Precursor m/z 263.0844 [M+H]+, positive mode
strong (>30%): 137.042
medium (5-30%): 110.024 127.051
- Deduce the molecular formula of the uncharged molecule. C13H14N2O2S
- Fragment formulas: 137.042 C8H9S+, 127.051 C5H7N2O2+, 110.024 C5H4NO2+
- Top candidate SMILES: C(=O)(NC1CCCc2sccc21)c1ncoc1C
- Instrument: Bruker timsTOF Pro 2
- CE: 20 eV
- CCS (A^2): 155.1
